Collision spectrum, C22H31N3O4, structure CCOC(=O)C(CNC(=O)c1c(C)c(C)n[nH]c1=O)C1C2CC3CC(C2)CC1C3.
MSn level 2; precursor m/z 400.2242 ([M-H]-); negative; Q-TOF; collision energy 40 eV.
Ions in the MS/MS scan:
TALL [> 30 %]: 175.113 [C12H15O-]; 166.062 [C7H8N3O2-]
MEDIUM [5–30 %]: 400.224 [C22H30N3O4-]; 178.062 [C8H8N3O2-]; 148.052 [C7H6N3O-]; 123.057 [C6H7N2O-]
SHORT [≤ 5 %]: 354.181 [C20H24N3O3-]
